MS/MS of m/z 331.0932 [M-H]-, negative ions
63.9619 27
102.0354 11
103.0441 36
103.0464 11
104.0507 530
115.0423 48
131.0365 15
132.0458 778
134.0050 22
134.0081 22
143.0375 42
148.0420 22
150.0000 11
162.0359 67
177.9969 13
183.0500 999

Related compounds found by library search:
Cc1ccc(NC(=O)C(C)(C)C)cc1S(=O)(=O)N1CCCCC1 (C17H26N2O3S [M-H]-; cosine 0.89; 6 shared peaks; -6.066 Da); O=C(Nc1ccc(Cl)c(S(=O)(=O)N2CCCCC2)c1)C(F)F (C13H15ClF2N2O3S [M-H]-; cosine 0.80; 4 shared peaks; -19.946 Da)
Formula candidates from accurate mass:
C11H23Cl2FN4S (+0.1 ppm), C14H18F2N2O3S (-0.4 ppm), C12H17F5N2OS (+6.9 ppm), C14H13FN6O3 (-8.6 ppm); 79 CHNOPSFCl formulas within 10 ppm
Elemental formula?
C14H18F2N2O3S
Main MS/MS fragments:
162.0359 C9H5FNO-, 143.0375 C9H5NO-, 132.0458 C8H6NO-, 115.0423 C8H5N-, 104.0507 C7H6N-
Structural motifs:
amide, sulfonamide, benzene ring, piperidine
Q: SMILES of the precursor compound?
Cc1ccc(NC(=O)C(F)F)cc1S(=O)(=O)N1CCCCC1
MS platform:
Bruker timsTOF Pro 2
Which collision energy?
60 eV
CCS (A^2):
172.4
